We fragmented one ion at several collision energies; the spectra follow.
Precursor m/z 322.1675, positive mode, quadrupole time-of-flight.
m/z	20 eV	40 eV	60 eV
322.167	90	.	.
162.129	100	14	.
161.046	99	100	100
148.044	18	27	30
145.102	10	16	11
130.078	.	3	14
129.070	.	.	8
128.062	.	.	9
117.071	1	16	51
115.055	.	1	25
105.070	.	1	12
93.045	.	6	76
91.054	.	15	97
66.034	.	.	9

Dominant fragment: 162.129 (C11H16N+) at low energy, 161.046 (C7H5N4O+) at high energy.
Q: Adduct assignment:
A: [M+H]+
Q: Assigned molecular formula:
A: C18H19N5O
Q: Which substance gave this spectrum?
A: 3-benzyl-N-{[1,2,4]triazolo[4,3-a]pyridin-3-yl}pyrrolidine-1-carboxamide
Q: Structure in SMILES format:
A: O=C(Nc1nnc2ccccn12)N1CCC(Cc2ccccc2)C1
